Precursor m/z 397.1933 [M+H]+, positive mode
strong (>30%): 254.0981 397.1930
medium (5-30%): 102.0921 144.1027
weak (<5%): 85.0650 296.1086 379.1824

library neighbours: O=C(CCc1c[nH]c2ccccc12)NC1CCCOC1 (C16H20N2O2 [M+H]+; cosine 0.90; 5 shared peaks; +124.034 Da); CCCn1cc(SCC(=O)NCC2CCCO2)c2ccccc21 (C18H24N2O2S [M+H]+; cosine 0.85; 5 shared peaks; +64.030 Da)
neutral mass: 396.1849
formula: C23H25FN2O3
smiles: COc1ccc(-c2[nH]c3ccc(F)cc3c2CCC(=O)NCC2CCCO2)cc1
instrument: Bruker timsTOF Pro 2
collision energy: 20 eV
ccs: 191.4
